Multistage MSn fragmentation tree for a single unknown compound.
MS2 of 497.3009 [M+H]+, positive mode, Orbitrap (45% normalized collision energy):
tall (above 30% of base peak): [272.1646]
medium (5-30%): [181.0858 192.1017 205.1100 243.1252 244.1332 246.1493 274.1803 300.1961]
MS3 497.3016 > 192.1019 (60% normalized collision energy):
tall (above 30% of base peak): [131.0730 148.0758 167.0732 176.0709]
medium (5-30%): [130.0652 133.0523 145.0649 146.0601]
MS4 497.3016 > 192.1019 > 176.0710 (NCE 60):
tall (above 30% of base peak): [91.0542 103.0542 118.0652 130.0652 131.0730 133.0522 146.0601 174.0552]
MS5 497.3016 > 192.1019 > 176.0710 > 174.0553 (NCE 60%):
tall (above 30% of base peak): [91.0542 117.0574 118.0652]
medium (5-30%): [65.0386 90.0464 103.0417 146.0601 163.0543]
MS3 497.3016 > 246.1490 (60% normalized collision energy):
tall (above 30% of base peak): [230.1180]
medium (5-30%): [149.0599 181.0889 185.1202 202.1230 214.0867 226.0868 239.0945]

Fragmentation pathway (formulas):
C29H41N2O5+ -(C18H27NO3)-> C11H14NO2+ -(CH4)-> C10H10NO2+ -(H2)-> C10H8NO2+
C29H41N2O5+ -(C14H21NO3)-> C15H20NO2+
Molecular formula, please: C29H40N2O5
Chemical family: Alkaloids and derivatives > Emetine alkaloids
Resolved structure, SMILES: CCC1C[N+]2([O-])CCc3cc(OC)c(OC)cc3C2CC1CC1NCCc2cc(OC)c(OC)cc21
Compound: challenge-213
